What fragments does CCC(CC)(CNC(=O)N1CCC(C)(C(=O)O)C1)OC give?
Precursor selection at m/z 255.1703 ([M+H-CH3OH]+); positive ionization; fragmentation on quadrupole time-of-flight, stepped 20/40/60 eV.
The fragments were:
{"msms": [[84.0818, 60, "C5H10N+"], [100.1131, 19, "C6H14N+"], [110.0609, 7, "C6H8NO+"], [112.0767, 10, "C6H10NO+"], [128.0714, 50, "C6H10NO2+"], [130.0876, 25, "C6H12NO2+"], [156.0655, 39, "C7H10NO3+"], [255.1706, 100, "C13H23N2O3+"]]}
CCS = 159.3
